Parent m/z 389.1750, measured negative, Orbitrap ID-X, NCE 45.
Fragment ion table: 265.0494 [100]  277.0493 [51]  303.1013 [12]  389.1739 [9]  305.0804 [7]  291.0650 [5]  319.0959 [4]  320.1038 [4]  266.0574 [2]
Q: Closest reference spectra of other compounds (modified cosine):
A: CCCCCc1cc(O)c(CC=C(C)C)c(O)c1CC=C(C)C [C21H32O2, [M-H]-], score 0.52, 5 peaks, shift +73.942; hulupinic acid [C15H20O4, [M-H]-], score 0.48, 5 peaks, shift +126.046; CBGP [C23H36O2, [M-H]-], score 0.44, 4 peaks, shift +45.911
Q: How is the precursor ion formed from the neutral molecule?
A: [M-H]-
Q: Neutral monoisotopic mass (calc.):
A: 390.1831
Q: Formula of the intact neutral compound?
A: C25H26O4
Q: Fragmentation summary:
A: 305.0804 C19H13O4-; 303.1013 C20H15O3-; 265.0494 C16H9O4-
Q: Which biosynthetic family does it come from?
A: Shikimates and Phenylpropanoids / Isoflavonoids / Isoflavones
Q: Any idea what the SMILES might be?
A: CC(C)=CCCC(C)=CCc1cc(-c2coc3cc(O)ccc3c2=O)ccc1O
Q: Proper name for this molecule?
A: Corylifol A
